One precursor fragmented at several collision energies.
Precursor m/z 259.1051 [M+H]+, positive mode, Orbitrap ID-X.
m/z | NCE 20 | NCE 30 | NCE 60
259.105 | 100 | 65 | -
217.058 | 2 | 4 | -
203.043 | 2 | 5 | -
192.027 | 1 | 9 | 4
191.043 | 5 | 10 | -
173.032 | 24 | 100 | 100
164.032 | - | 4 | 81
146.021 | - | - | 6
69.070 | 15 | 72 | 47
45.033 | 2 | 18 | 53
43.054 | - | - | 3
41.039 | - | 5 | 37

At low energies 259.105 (C12H14F3N2O+) dominates the spectrum; 173.032 (C7H4F3N2+) does so at high energies.
Assigned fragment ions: 173.032 C7H4F3N2+, 69.070 C5H9+, 45.033 C2H5O+, 41.039 C3H5+. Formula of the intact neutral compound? C12H13F3N2O. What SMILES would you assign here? CC(C)C1COC(c2ccc(C(F)(F)F)cn2)=N1.
